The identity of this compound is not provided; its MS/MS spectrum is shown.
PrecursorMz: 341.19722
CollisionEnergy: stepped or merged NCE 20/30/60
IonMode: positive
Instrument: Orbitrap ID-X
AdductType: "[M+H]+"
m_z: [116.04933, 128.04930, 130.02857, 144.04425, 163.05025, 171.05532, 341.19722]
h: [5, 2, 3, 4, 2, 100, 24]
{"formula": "C19H24N4O2", "smiles": "CCN1CCC2OCCN(C(=O)c3ccccc3-n3cccn3)C2C1"}
